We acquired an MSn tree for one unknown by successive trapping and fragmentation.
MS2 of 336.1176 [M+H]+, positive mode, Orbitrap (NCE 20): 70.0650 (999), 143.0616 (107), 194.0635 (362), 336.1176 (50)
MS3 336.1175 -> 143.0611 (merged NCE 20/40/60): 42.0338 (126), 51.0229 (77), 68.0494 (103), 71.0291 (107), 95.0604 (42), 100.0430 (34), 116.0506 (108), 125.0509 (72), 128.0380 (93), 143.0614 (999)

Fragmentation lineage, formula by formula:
C16H19FN3O2S+ -(C10H11NOS)-> C6H8FN2O+
Suggest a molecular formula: C16H18FN3O2S. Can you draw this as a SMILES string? CCc1ncnc(OC2CCN(C(=O)Cc3ccsc3)C2)c1F.
